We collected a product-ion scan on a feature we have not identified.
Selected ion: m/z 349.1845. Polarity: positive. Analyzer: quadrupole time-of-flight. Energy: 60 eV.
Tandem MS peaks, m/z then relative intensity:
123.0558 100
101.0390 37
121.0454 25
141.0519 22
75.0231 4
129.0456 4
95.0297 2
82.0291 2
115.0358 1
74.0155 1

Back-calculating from [M+H]+, 349.1845 - 1.0073 yields a neutral mass of 348.1772 Da.
Accurate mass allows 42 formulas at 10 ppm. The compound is C18H22F2N4O (+3.0 ppm, 9 rings plus double bonds).
Interpreting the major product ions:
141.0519 C8H7F2+, loss of C10H16N4O
123.0558 C6H7N2O+, loss of C12H16F2N2
121.0454 C8H6F+, loss of C10H17FN4O
101.0390 C8H5+, loss of C10H18F2N4O
75.0231 C6H3+, loss of C12H20F2N4O
Cleaved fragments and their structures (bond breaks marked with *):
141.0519 *C(C)c1ccc(F)cc1F
123.0558 *C(=O)c1cnn(C)c1C
Result: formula C18H22F2N4O, SMILES Cc1c(C(=O)N2CCN(C(C)c3ccc(F)cc3F)CC2)cnn1C
